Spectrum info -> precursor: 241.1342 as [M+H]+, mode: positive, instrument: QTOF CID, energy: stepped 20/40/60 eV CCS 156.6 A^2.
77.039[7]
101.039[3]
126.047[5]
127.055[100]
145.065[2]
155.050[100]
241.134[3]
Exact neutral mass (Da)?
240.1263
Possible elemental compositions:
C15H16N2O (+2.8 ppm), C10H22FO3P (-8.9 ppm), C11H22ClFO2 (-9.6 ppm); 11 CHNOPSFCl formulas within 10 ppm
Which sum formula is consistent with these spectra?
C15H16N2O
Annotate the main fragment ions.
155.050 C11H7O+, 127.055 C10H7+, 126.047 C10H6+, 77.039 C6H5+
Fingerprint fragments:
77.039 = phenyl
Functional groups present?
amide; secondary amine; benzene ring; piperazine
Deduced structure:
O=C(c1ccc2ccccc2c1)N1CCNCC1
